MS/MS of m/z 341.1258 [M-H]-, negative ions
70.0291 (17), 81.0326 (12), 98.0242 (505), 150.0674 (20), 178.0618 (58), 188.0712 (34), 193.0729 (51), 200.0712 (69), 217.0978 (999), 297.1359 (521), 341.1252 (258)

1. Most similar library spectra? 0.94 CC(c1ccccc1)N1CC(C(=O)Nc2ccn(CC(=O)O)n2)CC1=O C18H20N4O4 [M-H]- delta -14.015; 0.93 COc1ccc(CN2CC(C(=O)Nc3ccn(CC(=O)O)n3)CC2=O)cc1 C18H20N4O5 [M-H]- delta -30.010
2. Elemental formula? C17H18N4O4
3. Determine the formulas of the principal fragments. 297.1359 C16H17N4O2-; 217.0978 C12H13N2O2-; 200.0712 C12H10NO2-; 178.0618 C8H8N3O2-; 98.0242 C4H4NO2-
4. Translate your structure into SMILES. O=C(O)Cn1ccc(NC(=O)C2CC(=O)N(Cc3ccccc3)C2)n1
5. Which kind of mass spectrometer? Bruker timsTOF Pro 2
6. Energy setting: stepped 20/40/60 eV
7. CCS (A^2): 178.2
